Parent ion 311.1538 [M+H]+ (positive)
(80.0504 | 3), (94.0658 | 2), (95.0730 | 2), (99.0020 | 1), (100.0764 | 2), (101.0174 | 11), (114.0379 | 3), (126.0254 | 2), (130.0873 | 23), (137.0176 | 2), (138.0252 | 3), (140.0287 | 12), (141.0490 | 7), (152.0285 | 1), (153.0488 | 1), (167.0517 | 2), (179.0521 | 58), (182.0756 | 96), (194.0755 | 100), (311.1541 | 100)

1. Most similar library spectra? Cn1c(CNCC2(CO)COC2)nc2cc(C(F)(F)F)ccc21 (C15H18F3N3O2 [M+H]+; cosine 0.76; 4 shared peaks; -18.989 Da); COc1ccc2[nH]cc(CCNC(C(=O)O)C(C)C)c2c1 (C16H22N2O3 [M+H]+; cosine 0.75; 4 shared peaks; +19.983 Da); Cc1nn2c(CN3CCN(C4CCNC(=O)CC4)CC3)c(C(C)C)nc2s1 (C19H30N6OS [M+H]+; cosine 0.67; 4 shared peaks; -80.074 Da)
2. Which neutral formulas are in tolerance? C14H22N4O2S (+0.6 ppm), C9H23ClN8S (+3.3 ppm), C13H26O6S (+4.9 ppm), C10H18N10S (+9.2 ppm); 28 CHNOPSFCl formulas within 10 ppm
3. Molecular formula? C14H22N4O2S
4. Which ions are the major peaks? 194.0755 C9H12N3S+, 182.0756 C8H12N3S+, 130.0873 C6H12NO2+
5. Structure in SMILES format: Cc1nn2c(CN3CCOCC3CO)c(C(C)C)nc2s1
6. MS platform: Bruker timsTOF Pro 2
7. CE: 20/40/60 eV combined
8. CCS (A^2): 172.3
